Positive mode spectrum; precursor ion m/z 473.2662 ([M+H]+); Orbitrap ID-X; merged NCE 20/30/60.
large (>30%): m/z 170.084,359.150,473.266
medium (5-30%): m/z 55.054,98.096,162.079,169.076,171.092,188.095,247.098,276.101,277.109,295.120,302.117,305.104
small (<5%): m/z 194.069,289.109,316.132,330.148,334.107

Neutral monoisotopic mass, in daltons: 472.2587
Candidate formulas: C27H32N6O2 (+0.5 ppm), C19H36N8O4S (+1.9 ppm), C25H45O2PS2 (-2.0 ppm); 71 CHNOPSFCl formulas within 5 ppm
Write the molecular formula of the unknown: C27H32N6O2
Peak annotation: 359.150 C21H19N4O2+, 305.104 C17H13N4O2+, 170.084 C11H10N2+
Which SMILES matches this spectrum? COc1cc(C(=O)N2CC(N)CCC2C)cc2nc(-c3cc4cccnc4n3CC3CC3)n(C)c12
